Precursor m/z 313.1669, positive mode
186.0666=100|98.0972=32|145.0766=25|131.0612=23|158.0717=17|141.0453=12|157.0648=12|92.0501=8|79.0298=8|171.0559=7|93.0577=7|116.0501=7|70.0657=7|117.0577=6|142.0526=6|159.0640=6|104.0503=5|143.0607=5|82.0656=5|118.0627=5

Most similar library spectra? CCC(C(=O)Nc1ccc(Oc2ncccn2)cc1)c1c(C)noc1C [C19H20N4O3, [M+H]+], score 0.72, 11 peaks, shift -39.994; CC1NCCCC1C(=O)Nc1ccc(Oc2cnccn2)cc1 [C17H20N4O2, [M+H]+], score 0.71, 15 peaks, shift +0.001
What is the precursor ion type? [M+H]+
Neutral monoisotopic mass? 312.1586
Formulas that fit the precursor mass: C17H20N4O2 (+3.2 ppm), C12H21ClN8 (+5.9 ppm), C15H30Cl2O2 (-8.5 ppm); 31 CHNOPSFCl formulas within 10 ppm
Candidate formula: C17H20N4O2
Main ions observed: 186.0666 C10H8N3O+; 145.0766 C9H9N2+; 98.0972 C6H12N+
In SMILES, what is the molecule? CC1NCCCC1C(=O)Nc1ccc(Oc2ncccn2)cc1
Name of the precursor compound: 2-methyl-N-[4-(pyrimidin-2-yloxy)phenyl]piperidine-3-carboxamide
Which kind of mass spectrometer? Bruker timsTOF Pro 2
CE: 60 eV
Collision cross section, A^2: 182.5
